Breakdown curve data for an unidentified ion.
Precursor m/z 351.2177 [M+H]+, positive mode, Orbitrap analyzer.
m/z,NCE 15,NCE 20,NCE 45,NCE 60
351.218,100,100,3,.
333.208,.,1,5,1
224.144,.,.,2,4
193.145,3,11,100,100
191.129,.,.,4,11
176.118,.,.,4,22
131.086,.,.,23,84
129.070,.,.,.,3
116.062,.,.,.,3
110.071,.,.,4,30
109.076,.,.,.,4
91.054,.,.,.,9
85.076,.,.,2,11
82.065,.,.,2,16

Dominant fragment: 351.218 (C21H27N4O+) at low energy, 193.145 (C10H17N4+) at high energy.
fragments	193.145 C10H17N4+; 191.129 C10H15N4+; 176.118 C10H14N3+; 131.086 C10H11+; 110.071 C5H8N3+; 82.065 C5H8N+
formula	C21H26N4O
smiles	O=C(Cc1ccc2c(c1)CCC2)N1CCC(c2nnc3n2CCC3)CC1
